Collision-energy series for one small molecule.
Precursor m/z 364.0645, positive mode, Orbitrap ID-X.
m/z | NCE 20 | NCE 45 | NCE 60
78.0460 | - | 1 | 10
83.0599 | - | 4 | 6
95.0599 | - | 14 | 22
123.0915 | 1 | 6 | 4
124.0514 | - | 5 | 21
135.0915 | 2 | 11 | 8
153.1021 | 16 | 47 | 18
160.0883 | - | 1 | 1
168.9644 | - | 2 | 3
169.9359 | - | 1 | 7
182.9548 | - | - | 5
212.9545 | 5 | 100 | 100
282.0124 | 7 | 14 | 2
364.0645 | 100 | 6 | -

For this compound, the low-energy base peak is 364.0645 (C16H19BrN3O2+) and the high-energy base peak is 212.9545 (C8H6BrO2+).
How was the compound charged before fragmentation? [M+H]+. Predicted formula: C16H18BrN3O2. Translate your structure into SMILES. C(C1CN(C(=O)c2cc(OC)ccc2Br)C1)n1cc(C)cn1.
